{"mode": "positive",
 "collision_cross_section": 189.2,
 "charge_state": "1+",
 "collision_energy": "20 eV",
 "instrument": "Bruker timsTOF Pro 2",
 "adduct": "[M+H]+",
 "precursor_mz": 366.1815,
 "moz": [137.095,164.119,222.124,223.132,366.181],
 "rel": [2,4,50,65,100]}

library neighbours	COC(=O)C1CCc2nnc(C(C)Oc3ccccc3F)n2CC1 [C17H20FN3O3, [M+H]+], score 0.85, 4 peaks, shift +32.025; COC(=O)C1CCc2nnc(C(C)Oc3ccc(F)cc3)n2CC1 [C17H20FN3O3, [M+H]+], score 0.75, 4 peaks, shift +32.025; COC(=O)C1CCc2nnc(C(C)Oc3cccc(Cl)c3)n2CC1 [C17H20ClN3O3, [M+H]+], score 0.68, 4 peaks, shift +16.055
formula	C21H23N3O3
smiles	COC(=O)C1CCc2nnc(C(C)Oc3ccc4ccccc4c3)n2CC1
